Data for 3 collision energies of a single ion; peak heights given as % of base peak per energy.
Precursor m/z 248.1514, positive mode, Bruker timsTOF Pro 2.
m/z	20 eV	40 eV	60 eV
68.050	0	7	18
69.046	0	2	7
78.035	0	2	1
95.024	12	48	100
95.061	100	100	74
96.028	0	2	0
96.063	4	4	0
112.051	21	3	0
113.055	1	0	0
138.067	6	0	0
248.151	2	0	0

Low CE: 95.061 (C5H7N2+) most intense. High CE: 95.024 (C4H3N2O+) most intense.
ADDUCT: [M+H]+
FRAGMENTS: 112.051 C4H6N3O+; 95.061 C5H7N2+; 95.024 C4H3N2O+
FORMULA: C12H17N5O
SMILES: CC(NC(=O)c1ccnn1C(C)C)c1cn[nH]c1
